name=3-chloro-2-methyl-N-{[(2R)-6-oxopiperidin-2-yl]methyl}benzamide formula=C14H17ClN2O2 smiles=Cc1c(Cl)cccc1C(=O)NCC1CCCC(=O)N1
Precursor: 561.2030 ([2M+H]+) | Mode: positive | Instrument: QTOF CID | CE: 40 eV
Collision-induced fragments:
mz:
281.105,263.094,153.010,112.075
Intensity:
95,37,100,5
annotation:
C14H18ClN2O2+,C14H16ClN2O+,C8H6ClO+,C6H10NO+
Collision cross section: 226.3
